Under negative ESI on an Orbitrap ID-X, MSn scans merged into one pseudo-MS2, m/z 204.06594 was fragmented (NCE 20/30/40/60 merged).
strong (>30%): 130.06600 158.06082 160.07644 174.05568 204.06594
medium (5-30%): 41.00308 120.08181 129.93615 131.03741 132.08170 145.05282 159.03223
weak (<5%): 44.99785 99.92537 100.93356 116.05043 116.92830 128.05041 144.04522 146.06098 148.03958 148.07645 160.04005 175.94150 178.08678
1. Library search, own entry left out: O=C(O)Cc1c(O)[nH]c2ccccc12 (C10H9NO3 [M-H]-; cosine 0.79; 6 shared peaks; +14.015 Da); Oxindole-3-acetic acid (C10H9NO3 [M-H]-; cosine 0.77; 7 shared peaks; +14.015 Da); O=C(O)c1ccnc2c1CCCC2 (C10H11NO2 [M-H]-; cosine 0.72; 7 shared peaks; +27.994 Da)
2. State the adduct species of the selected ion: [M-H]-
3. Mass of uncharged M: 205.0739
4. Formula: C11H11NO3
5. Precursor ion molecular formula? C11H10NO3-
6. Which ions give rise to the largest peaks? 174.05568 C10H8NO2-, 160.07644 C10H10NO-, 158.06082 C10H8NO-
7. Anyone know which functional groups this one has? carboxylic acid; lactam; benzene ring
8. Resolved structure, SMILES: CN1C(=O)CCc2ccc(C(=O)O)cc21
